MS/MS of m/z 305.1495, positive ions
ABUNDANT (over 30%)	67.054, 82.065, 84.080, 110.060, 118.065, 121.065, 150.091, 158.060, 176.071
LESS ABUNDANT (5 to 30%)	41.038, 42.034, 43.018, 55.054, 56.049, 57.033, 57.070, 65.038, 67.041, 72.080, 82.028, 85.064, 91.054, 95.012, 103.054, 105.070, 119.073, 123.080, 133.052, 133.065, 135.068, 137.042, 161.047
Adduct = [M+H]+
Formula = C16H20N2O4
Fragments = 176.071 C10H10NO2+, 150.091 C9H12NO+, 121.065 C8H9O+
Smiles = COc1cccc(CC2NC(=O)N(C3CCOC3C)C2=O)c1
Instrument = Orbitrap ID-X
Collision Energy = NCE 60
